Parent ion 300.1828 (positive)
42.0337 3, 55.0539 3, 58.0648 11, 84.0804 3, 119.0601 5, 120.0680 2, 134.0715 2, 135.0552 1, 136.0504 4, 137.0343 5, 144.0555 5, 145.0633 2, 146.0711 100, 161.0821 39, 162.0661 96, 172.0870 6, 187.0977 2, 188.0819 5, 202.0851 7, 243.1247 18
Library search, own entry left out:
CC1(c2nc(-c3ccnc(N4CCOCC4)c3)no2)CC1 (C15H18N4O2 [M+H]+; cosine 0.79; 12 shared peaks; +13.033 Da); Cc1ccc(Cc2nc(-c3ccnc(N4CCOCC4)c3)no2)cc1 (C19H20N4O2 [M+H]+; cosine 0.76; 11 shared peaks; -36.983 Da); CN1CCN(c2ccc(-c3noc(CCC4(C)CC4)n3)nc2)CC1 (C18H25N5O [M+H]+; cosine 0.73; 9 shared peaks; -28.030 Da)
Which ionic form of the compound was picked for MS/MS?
[M+H]+
Mass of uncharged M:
299.1746
Composition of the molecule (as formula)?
C16H21N5O
Connectivity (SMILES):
C1CC1Cc1nc(-c2ccc(N3CCN(C)CC3)nc2)no1
Instrument:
Orbitrap ID-X
CE:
NCE 60%
